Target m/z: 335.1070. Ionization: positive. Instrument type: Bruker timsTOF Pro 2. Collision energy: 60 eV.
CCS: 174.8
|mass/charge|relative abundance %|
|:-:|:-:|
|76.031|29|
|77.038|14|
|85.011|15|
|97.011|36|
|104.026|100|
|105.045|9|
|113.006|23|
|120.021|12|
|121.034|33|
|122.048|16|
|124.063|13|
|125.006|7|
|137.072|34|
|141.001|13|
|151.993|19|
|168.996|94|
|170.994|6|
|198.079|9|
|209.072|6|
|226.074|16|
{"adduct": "[M+H]+", "formula": "C16H18N2O4S", "groups": "amide, methoxy, benzene ring, pyridine", "smiles": "CCS(=O)(=O)c1ccccc1C(=O)N(C)c1ccc(OC)nc1"}
